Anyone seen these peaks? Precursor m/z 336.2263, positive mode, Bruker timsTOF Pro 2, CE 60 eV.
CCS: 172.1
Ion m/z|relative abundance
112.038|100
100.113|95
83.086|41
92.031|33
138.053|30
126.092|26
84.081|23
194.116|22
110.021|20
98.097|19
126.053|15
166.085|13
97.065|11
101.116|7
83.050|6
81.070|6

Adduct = [M+H]+
Formula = C16H28F3N3O
Smiles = CC1CCN(C(=O)NCCC2CCN(CC(F)(F)F)CC2)CC1
Name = 4-methyl-N-{2-[1-(2,2,2-trifluoroethyl)piperidin-4-yl]ethyl}piperidine-1-carboxamide
